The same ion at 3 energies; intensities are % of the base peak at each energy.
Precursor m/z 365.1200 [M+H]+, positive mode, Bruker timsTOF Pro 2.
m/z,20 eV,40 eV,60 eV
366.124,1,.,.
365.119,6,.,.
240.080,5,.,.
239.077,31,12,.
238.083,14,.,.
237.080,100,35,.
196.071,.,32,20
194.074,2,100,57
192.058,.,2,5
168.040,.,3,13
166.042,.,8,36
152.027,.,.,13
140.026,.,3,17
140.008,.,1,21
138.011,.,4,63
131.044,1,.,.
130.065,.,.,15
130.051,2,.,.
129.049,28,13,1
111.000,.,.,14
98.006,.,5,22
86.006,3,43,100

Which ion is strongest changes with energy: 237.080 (C10H13N4OS+) at the low end, 86.006 (C3H4NS+) at the high end.
{"fragments": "237.080 C10H13N4OS+; 194.074 C11H13ClN+; 166.042 C9H9ClN+; 152.027 C8H7ClN+; 140.026 C7H7ClN+; 138.011 C7H5ClN+; 130.065 C9H8N+; 129.049 C5H9N2S+", "formula": "C17H21ClN4OS", "smiles": "CN(Cc1nccs1)C(=O)NC1CCCN(c2ccccc2Cl)C1", "name": "1-[1-(2-chlorophenyl)piperidin-3-yl]-3-methyl-3-[(1,3-thiazol-2-yl)methyl]urea"}
